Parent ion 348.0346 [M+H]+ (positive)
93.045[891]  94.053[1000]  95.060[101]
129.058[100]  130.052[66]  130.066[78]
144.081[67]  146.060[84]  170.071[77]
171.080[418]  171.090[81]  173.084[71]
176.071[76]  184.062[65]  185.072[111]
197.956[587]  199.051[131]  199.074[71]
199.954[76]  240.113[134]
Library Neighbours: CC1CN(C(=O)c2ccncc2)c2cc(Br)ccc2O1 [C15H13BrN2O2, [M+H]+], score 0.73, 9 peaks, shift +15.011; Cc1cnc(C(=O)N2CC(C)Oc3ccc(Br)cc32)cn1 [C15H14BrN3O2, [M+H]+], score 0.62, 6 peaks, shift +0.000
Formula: C15H14BrN3O2
Rdbe: 10
Smiles: Cc1nccc(C(=O)N2CC(C)Oc3ccc(Br)cc32)n1
Instrument: Bruker timsTOF Pro 2
Collision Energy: 60 eV
Ccs: 170.4
